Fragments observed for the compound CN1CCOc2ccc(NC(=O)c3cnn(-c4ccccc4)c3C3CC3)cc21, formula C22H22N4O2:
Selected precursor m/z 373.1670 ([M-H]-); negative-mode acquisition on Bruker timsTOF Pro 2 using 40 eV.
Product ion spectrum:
• 90.034  98
• 92.051  354
• 116.049  22
• 141.045  26
• 156.081  44
• 161.034  25
• 183.092  1000
CCS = 201.4
